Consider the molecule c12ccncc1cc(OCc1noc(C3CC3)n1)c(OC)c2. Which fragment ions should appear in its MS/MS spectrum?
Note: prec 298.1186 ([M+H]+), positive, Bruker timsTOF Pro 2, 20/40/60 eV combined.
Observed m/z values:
big peaks, over 30%: 298.1195 [C16H16N3O3+], 146.0604 [C9H8NO+], 174.0554 [C10H8NO2+]
mid-size peaks, 5 to 30%: 129.0578 [C9H7N+], 176.0705 [C10H10NO2+], 118.0655 [C8H8N+], 117.0579 [C8H7N+], 145.0526 [C9H7NO+]
small peaks, up to 5%: 188.0712 [C11H10NO2+], 161.0478 [C9H7NO2+], 133.0527 [C8H7NO+], 91.0548, 128.0500 [C9H6N+], 160.0759 [C10H10NO+]
CCS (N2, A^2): 174.6
